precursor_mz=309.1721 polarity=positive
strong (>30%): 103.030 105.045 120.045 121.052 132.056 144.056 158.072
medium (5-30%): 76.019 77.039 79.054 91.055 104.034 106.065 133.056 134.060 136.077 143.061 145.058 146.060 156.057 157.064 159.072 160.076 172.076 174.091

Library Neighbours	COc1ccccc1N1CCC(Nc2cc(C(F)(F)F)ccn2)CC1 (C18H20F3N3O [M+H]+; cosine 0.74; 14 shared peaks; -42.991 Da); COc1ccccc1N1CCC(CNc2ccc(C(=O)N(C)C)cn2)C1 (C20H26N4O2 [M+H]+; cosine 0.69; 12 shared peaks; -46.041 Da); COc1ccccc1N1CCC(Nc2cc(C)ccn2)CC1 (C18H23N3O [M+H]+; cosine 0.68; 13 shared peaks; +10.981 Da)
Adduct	[M+H]+
Candidate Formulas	C15H21FN4O2 (-0.1 ppm), C18H20N4O (+3.6 ppm), C13H20F4N4 (+7.8 ppm), C11H17FN10 (+8.6 ppm); 23 CHNOPSFCl formulas within 10 ppm
Formula	C18H20N4O
Fragments	144.056 C8H6N3+, 120.045 C7H6NO+, 103.030 C6H3N2+
Groups	methoxy; aniline nitrogen; nitrile; benzene ring; pyridine; pyrrolidine
Smiles	COc1ccccc1N1CCC(CNc2cc(C#N)ccn2)C1
Name	2-({[1-(2-methoxyphenyl)pyrrolidin-3-yl]methyl}amino)pyridine-4-carbonitrile
Instrument	Bruker timsTOF Pro 2
Collision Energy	60 eV
Ccs	171.5
